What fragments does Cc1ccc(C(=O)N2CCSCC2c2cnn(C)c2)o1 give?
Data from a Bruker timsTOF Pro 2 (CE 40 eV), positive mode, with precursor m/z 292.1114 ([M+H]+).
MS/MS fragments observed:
# Peak m/z	rel_int	Ion
83.061	29	C4H7N2+
95.061	99	C5H7N2+
105.045	44	C6H5N2+
106.054	142	C6H6N2+
109.029	1000	C6H5O2+
112.022	93	C5H6NS+
124.010	30	C5H4N2S+
128.017	47	C5H6NOS+
139.033	224	C6H7N2S+
152.072	53	C8H10NO2+
184.043	44	C8H10NO2S+
